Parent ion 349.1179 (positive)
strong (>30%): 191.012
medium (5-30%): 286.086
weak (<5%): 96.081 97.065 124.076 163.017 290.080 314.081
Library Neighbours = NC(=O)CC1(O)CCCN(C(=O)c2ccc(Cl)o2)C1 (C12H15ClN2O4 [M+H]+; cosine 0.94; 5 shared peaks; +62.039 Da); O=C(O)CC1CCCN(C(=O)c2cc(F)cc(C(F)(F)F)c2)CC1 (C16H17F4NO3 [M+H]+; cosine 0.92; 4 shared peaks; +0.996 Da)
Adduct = [M+H]+
Candidate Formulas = C15H16F4N2O3 (+2.6 ppm), C15H19F3N2O2S (-3.8 ppm), C9H17F4N6O2P (+5.6 ppm), C23H18ClF (+7.2 ppm), C10H14F6N6O (-7.8 ppm); 98 CHNOPSFCl formulas within 10 ppm
Formula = C15H16F4N2O3
Name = 2-{1-[3-fluoro-5-(trifluoromethyl)benzoyl]-3-hydroxypiperidin-3-yl}acetamide
Smiles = NC(=O)CC1(O)CCCN(C(=O)c2cc(F)cc(C(F)(F)F)c2)C1
Instrument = Bruker timsTOF Pro 2
Collision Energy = 40 eV
Ccs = 175.4
